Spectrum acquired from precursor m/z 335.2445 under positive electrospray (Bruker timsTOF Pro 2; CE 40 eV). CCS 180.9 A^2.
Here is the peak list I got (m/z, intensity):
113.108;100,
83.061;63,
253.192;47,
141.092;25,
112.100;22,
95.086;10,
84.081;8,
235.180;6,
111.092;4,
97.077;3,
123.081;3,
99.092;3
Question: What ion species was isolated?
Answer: [M+H]+
Question: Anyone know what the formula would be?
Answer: C18H30N4O2
Question: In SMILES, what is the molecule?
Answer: CCC1CC(C(=O)N2CCN(CC)C(c3nccn3C)C2)CCO1
Question: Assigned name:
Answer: 1-ethyl-4-(2-ethyloxane-4-carbonyl)-2-(1-methyl-1H-imidazol-2-yl)piperazine
